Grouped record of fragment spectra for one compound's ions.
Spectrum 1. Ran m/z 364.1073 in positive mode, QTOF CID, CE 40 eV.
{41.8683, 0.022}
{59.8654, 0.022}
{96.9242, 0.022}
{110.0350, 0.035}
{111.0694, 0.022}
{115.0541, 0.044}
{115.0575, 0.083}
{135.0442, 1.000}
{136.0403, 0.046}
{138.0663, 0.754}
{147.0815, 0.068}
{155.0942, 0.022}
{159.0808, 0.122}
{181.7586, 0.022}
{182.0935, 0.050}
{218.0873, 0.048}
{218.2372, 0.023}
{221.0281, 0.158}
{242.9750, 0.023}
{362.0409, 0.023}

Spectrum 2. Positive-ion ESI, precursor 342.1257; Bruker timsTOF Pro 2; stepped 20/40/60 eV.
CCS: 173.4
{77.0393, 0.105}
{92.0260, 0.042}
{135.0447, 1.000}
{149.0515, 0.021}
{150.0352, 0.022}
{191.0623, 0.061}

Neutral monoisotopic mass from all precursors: 341.1181 from 364.1073 as [M+Na]+; 341.1184 from 342.1257 as [M+H]+.
FORMULA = C18H16FN3O3
FRAGMENTS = from the [M+Na]+ precursor, 135.0442 C8H7O2+; 110.0350 C4H4N3O+
SMILES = COc1ccccc1C(=O)NC(c1noc(C)n1)c1ccccc1F
